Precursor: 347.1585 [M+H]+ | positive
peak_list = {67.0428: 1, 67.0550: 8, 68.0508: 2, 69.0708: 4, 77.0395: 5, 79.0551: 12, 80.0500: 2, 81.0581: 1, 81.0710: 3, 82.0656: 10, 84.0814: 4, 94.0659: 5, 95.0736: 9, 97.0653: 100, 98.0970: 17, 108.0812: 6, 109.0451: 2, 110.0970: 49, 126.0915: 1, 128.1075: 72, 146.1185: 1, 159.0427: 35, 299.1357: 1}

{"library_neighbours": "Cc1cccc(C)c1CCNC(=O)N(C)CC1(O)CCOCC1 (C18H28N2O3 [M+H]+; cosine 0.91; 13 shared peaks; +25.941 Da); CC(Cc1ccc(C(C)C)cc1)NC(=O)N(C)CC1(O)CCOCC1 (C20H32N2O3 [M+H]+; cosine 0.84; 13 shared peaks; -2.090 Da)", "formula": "C16H21F3N2O3", "name": "3-[(4-hydroxyoxan-4-yl)methyl]-3-methyl-1-{[4-(trifluoromethyl)phenyl]methyl}urea", "smiles": "c1cc(C(F)(F)F)ccc1CNC(=O)N(C)CC1(O)CCOCC1", "instrument": "Bruker timsTOF Pro 2", "collision_energy": "40 eV", "ccs": "182.8"}
